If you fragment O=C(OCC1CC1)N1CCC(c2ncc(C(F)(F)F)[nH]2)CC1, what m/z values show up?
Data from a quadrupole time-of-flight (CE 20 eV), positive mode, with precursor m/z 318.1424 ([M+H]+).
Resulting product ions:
add_peak(203.0798, 27)
add_peak(220.1064, 37)
add_peak(246.0855, 999)
add_peak(264.0963, 116)
add_peak(274.1534, 107)
add_peak(300.1330, 123)
add_peak(318.1431, 218)
